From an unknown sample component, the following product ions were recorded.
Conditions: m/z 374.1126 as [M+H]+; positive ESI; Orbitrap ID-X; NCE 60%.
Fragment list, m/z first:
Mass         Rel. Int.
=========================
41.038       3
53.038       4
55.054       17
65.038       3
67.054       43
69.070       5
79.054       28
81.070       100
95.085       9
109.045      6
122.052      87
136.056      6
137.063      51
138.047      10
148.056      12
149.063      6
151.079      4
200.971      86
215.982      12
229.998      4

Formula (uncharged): C17H25BrFNO2. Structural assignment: OCC(CNCC(O)c1ccc(F)c(Br)c1)CC1CCCC1.
